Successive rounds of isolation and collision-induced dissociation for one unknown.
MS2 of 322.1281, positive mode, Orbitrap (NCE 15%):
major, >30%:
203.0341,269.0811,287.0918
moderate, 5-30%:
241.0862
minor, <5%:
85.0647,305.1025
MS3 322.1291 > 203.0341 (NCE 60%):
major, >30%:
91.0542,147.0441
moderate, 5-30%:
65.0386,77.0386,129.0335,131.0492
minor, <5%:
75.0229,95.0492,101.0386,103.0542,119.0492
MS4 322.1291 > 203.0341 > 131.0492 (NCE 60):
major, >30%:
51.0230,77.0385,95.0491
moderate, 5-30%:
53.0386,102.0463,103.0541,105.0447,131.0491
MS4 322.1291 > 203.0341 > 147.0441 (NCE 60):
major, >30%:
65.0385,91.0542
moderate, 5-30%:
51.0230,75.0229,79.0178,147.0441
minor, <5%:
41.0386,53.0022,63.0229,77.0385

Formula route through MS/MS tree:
C16H20NO6+ -(C5H13NO2)-> C11H7O4+ -(C2O2)-> C9H7O2+
Precursor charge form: [M+NH4]+
What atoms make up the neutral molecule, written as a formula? C16H16O6
Assign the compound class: Coumarins and derivatives / Furanocoumarins
Canonical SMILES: c1cc2cc3ccc(=O)oc3c(OCC(O)C(C)(C)O)c2o1
Any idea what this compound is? Heraclenol
The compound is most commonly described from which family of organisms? Rutaceae
